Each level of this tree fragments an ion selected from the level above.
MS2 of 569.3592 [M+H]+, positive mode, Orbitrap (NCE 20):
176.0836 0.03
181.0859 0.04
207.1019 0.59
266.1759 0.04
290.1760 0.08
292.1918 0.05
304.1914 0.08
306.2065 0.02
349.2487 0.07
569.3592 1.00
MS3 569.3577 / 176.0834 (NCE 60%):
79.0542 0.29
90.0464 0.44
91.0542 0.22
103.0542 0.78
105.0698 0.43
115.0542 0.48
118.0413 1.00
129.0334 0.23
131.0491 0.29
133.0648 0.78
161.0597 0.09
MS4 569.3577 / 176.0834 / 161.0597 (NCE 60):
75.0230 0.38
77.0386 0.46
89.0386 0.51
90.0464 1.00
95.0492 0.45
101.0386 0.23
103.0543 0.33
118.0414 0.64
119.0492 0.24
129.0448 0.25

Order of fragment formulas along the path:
C33H49N2O6+, minus C22H37N2O4 gives C11H12O2+, minus CH3 gives C10H9O2+
formula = C33H48N2O6
smiles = COc1cc(C=CCCCN2CCCN(CCCC=Cc3cc(OC)c(OC)c(OC)c3)CC2)cc(OC)c1OC
